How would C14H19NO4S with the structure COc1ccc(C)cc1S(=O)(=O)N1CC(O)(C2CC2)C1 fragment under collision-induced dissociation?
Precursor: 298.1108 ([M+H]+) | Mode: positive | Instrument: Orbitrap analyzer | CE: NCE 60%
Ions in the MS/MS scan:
big peaks [> 30 %]:
91.0540
mid-size peaks [5–30 %]:
65.0384 / 67.0540 / 77.0383 / 93.0696 / 94.0649 / 95.0489 / 109.0646 / 111.0260
small peaks [≤ 5 %]:
80.0492
